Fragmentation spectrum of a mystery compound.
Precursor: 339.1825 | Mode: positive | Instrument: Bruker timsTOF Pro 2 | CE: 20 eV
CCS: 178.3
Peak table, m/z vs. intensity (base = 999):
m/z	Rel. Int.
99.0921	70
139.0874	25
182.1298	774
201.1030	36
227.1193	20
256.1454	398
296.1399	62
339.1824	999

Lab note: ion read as [M+H]+, so M = 339.1825 - 1.0073 = 338.1752 Da.
Formula: C19H22N4O2, +2.8 ppm, RDBE 11 (one of 37 candidates at 10 ppm).
Major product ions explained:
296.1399 C17H18N3O2+, loss of C2H5N
256.1454 C15H18N3O+, loss of C4H5NO
201.1030 C12H13N2O+, loss of C7H10N2O
182.1298 C9H16N3O+, loss of C10H7NO
99.0921 C5H11N2+, loss of C14H12N2O2
The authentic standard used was 4-(3-{4-[(5-methyl-1,2-oxazol-3-yl)methyl]piperazin-1-yl}-3-oxopropyl)benzonitrile, C19H22N4O2, SMILES Cc1cc(CN2CCN(C(=O)CCc3ccc(C#N)cc3)CC2)no1.
